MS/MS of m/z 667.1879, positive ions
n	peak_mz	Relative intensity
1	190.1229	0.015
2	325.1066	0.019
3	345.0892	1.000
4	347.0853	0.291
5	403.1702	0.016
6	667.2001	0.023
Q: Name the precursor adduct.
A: [2M+Na]+
Q: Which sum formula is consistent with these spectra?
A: C15H16ClFN4O
Q: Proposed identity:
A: 1-(2-chloro-3-fluorobenzoyl)-2-(5-methyl-1H-1,2,4-triazol-3-yl)piperidine
Q: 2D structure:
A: Cc1nc(C2CCCCN2C(=O)c2cccc(F)c2Cl)n[nH]1
Q: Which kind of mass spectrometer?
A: Bruker timsTOF Pro 2
Q: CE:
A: 20/40/60 eV combined
Q: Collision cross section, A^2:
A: 242.9
